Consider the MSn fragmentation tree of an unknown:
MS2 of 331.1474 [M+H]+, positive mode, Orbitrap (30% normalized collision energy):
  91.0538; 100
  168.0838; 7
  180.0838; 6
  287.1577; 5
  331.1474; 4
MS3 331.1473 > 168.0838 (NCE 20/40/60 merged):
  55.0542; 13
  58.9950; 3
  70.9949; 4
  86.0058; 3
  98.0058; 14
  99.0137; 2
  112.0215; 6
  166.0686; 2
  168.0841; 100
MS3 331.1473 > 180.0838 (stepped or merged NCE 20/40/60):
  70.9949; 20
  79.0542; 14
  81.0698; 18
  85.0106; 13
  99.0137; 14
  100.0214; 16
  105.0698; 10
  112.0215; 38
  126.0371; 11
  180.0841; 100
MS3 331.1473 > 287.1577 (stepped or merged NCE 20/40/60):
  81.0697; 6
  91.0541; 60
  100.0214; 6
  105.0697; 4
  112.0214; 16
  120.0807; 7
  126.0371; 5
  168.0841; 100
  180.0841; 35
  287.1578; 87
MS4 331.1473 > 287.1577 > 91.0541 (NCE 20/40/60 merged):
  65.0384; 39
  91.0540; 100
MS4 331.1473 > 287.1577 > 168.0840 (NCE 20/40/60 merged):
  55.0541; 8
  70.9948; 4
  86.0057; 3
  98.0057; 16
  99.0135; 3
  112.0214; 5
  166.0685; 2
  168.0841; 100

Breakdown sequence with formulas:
C18H23N2O2S+ -(C9H9NO2)-> C9H14NS+
C18H23N2O2S+ -(C8H9NO2)-> C10H14NS+
C18H23N2O2S+ -(CO2)-> C17H23N2S+ -(C10H16N2S)-> C7H7+
C18H23N2O2S+ -(CO2)-> C17H23N2S+ -(C8H9N)-> C9H14NS+
FORMULA	C18H22N2O2S
SMILES	O=C(NCc1nc(C2CCCCC2)cs1)OCc1ccccc1
NAME	benzyl ((4-cyclohexylthiazol-2-yl)methyl)carbamate
